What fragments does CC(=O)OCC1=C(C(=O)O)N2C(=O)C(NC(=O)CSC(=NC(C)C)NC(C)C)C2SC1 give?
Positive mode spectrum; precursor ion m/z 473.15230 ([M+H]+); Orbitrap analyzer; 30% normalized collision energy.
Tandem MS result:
m/z                  Relative intensity % label
==============================================================
201.10577            100                  C9H17N2OS+
156.01134            37                   C6H6NO2S+
85.07595             34                   C4H9N2+
159.05876            31                   C6H11N2OS+
161.11075            29                   C7H17N2S+
127.12297            23                   C7H15N2+
275.11237            17
159.09509            16                   C7H15N2S+
242.13242            13                   C11H20N3OS+
58.06508             12                   C3H8N+
43.02909             9
160.10298            8                    C7H16N2S+
152.01643            6                    C7H6NOS+
117.01173            5                    C3H5N2OS+
157.00670            5                    C5H5N2O2S+
240.02609            4                    C9H10N3OS2+
